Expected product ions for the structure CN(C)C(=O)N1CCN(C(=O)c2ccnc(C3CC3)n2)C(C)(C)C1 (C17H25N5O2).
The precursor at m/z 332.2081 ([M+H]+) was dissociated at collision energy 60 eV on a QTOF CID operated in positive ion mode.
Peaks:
68.050:6[C4H6N+] 72.045:99[C3H6NO+] 92.050:20[C6H6N+] 93.045:10[C5H5N2+] 94.065:11[C6H8N+] 111.092:8[C6H11N2+] 113.071:9[C5H9N2O+] 119.061:79[C7H7N2+] 121.076:100[C7H9N2+] 135.092:28[C8H11N2+] 146.072:17[C8H8N3+] 169.133:8[C9H17N2O+]
